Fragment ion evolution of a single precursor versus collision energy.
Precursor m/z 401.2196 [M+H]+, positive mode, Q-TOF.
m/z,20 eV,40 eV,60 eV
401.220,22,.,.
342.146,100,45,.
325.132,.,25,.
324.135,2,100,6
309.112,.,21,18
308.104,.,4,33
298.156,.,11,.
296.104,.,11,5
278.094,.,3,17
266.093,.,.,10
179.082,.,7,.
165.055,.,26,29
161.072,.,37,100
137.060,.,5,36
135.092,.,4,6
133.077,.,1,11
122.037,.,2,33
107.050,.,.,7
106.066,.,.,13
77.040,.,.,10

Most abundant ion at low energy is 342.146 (C18H20N3O4+); at high energy it is 161.072 (C9H9N2O+).
{"fragments": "342.146 C18H20N3O4+, 325.132 C17H17N4O3+, 324.135 C18H18N3O3+, 308.104 C17H14N3O3+, 298.156 C17H20N3O2+, 296.104 C16H14N3O3+, 278.094 C16H12N3O2+, 165.055 C9H9O3+", "formula": "C21H28N4O4", "smiles": "COc1cc(OC)cc(C(=O)NCC2CCn3ncc(C(=O)NC(C)C)c3C2)c1", "name": "5-{[(3,5-dimethoxyphenyl)formamido]methyl}-N-(propan-2-yl)-4H,5H,6H,7H-pyrazolo[1,5-a]pyridine-3-carboxamide"}
